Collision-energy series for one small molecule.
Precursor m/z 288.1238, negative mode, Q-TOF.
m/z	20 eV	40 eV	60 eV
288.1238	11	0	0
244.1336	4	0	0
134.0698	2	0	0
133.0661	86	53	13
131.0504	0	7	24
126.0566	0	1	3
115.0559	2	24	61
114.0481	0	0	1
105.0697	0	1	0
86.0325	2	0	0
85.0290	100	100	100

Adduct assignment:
[M-H]-
Annotate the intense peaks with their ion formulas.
133.0661 C9H9O-; 131.0504 C9H7O-; 115.0559 C9H7-; 85.0290 C4H5O2-
Molecular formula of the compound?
C16H19NO4
Canonical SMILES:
Cc1ccccc1C1CN(C(=O)C2(C(=O)O)CC2)CCO1
